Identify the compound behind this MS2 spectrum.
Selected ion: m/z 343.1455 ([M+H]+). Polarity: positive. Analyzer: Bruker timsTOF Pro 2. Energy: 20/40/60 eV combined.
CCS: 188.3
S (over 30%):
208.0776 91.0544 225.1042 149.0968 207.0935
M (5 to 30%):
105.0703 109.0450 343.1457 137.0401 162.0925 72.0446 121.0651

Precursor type [M+H]+; M(neutral) = 343.1455 - 1.0073 = 342.1382 Da.
We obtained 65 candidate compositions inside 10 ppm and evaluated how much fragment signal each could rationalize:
C19H19FN2O3 +0.7 ppm, 100%
C16H20F2N2O4 -2.6 ppm, 100%
C14H20ClFN6O +3.2 ppm, 100%
C13H20FN6O2P +3.8 ppm, 100%
C12H16F2N8O2 +5.2 ppm, 100%
Fragment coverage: C19H19FN2O3 equals C16H20F2N2O4. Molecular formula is C19H19FN2O3 (+0.7 ppm, RDBE 11).
Annotated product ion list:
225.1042 C11H14FN2O2+, loss of C8H6O
208.0776 C11H11FNO2+, loss of C8H9NO
207.0935 C11H12FN2O+, loss of C8H8O2
105.0703 C8H9+, loss of C11H11FN2O3
91.0544 C7H7+, loss of C12H13FN2O3; benzyl/tropylium
Fragment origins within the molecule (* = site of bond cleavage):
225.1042 *NCCNC(=O)C1Cc2cc(F)ccc2O1
208.0776 *CCNC(=O)C1Cc2cc(F)ccc2O1
91.0544 *Cc1ccccc1
We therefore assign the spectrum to O=C(Cc1ccccc1)NCCNC(=O)C1Cc2cc(F)ccc2O1, a compound of formula C19H19FN2O3.
